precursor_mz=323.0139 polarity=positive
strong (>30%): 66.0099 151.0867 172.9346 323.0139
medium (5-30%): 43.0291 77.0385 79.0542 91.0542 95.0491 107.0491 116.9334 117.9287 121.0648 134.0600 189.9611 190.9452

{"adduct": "[M+H]+", "formula": "C12H11BrN4O2", "diagnostic_ions": "91.0542 = benzyl/tropylium; 77.0385 = phenyl", "smiles": "n1cc(Br)c(C(=O)NN=Cc2ccccc2OC)[nH]1", "name": "4-bromo-N'-(2-methoxybenzylidene)-1H-pyrazole-5-carbohydrazide", "instrument": "Orbitrap ID-X, MSn scans merged into one pseudo-MS2", "collision_energy": "NCE 20/30/40/60 merged"}
